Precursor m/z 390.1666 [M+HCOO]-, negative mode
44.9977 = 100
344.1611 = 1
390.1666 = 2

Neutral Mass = 345.1689
Candidate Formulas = C14H27F3NO3P (+1.0 ppm), C18H23N3O4 (-1.3 ppm), C18H26ClF2NO (+3.8 ppm), C9H22F3N9S (+3.8 ppm), C15H24FN3O5 (-4.6 ppm); 23 CHNOPSFCl formulas within 5 ppm
Formula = C18H23N3O4
Smiles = CC(=O)NCC1CN(C(=O)c2ccc3c(c2)CCC(=O)N3C)CCO1
Instrument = Orbitrap ID-X
Collision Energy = 15% (normalized)
